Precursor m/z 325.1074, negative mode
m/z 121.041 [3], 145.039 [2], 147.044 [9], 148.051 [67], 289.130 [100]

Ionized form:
[M+Cl]-
Monoisotopic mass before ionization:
290.1379
Which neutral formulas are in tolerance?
C14H18N4O3 (+0.4 ppm), C11H19FN4O4 (-3.6 ppm), C13H23ClN2O3 (-5.9 ppm); 20 CHNOPSFCl formulas within 10 ppm
Which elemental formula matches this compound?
C14H18N4O3
PRECURSOR_FORMULA:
C14H18ClN4O3-
Candidate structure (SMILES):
O=C(CN1CCCC1CO)Nc1ccc2[nH]c(=O)[nH]c2c1
Instrument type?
Bruker timsTOF Pro 2
Which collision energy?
stepped 20/40/60 eV
CCS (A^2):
178.9
